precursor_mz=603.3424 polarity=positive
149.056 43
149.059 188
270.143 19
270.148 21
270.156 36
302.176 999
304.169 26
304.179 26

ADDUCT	[2M+H]+
NEUTRAL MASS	301.1678
FORMULA	C18H23NO3
PRECURSOR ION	C36H47N2O6+
FRAGMENTS	302.176 C18H24NO3+; 149.059 C9H9O2+
GROUPS	ester; amide; methoxy; benzene ring
SMILES	COC(=O)c1ccc(CNC(=O)CC2CC3CCC2C3)cc1
INSTRUMENT	Bruker timsTOF Pro 2
COLLISION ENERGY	stepped 20/40/60 eV
